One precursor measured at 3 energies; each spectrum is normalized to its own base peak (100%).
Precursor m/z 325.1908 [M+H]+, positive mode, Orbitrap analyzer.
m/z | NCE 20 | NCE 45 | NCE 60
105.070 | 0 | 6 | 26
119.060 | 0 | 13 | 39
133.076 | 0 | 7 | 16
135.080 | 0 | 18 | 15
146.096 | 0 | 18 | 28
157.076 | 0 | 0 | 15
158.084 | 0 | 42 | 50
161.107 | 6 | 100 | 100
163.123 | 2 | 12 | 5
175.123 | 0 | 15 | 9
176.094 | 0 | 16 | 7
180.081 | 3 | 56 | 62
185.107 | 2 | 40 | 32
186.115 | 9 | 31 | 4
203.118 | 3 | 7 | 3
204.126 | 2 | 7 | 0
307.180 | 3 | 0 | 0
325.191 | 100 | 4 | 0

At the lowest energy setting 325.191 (C20H25N2O2+) is the base peak; at the highest, 161.107 (C10H13N2+) is.
List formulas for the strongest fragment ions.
186.115 C12H14N2+; 185.107 C12H13N2+; 176.094 C10H12N2O+; 175.123 C11H15N2+; 163.123 C10H15N2+; 161.107 C10H13N2+; 158.084 C10H10N2+; 157.076 C10H9N2+
Candidate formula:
C20H24N2O2
Give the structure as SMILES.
Cc1cccc(OCC(=O)Nc2ccccc2N2CCCC2)c1C
